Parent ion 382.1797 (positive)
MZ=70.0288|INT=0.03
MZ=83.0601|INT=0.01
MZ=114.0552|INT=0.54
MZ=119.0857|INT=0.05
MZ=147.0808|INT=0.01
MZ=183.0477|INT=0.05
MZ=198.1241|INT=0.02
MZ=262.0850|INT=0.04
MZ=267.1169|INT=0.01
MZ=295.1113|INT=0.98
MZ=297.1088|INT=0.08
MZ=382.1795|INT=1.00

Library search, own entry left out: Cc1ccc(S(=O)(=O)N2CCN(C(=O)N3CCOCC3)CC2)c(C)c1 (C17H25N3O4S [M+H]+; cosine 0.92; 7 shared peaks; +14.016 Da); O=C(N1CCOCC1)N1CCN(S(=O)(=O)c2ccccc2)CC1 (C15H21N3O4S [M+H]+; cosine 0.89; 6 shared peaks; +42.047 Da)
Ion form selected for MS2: [M+H]+
Best-fit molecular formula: C18H27N3O4S
What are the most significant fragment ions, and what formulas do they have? 295.1113 C14H19N2O3S+; 262.0850 C9H16N3O4S+; 183.0477 C9H11O2S+; 119.0857 C9H11+; 114.0552 C5H8NO2+
Neutral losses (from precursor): C4H9NO (morpholine) to 295.1113
Can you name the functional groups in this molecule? sulfonamide; urea; benzene ring; piperazine; morpholine
Give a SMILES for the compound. Cc1cc(C)c(S(=O)(=O)N2CCN(C(=O)N3CCOCC3)CC2)c(C)c1
Instrument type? Bruker timsTOF Pro 2
CE: 20 eV
CCS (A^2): 186.9
